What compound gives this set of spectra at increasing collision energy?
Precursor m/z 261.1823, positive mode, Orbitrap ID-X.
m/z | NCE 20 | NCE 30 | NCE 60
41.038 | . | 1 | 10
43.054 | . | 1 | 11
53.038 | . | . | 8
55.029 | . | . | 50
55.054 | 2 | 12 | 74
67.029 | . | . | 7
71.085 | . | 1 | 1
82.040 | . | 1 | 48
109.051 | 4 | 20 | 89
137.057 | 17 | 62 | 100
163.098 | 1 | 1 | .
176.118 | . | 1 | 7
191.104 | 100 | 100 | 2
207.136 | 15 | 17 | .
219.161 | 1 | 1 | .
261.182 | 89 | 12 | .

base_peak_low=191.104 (C8H11N6+); base_peak_high=137.057 (C4H5N6+)
Question: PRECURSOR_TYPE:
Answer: [M+H]+
Question: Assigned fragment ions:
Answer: 207.136 C9H15N6+; 191.104 C8H11N6+; 137.057 C4H5N6+; 55.054 C4H7+; 43.054 C3H7+
Question: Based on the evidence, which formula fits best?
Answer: C13H20N6
Question: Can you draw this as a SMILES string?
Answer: CCC(CC)Nc1ncnc2c1nnn2CC1CC1
